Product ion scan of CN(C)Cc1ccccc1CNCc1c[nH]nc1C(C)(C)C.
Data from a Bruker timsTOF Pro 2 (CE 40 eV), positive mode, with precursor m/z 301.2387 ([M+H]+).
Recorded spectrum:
{"mz": [83.0617,93.0706,95.0612,105.0707,109.0774,120.0816,122.0844,137.1078,148.1126], "intensity": [5,3,20,47,3,16,55,100,44]}
CCS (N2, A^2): 174.6
